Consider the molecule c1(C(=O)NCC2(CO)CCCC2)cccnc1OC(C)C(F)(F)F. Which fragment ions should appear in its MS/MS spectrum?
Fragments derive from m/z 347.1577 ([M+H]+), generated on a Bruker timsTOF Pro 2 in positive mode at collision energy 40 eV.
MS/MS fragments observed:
94.0294 (0.08), 95.0860 (0.08) (C7H11+), 122.0241 (0.58) (C6H4NO2+), 198.0371 (0.06), 218.0429 (1.00) (C9H7F3NO2+)
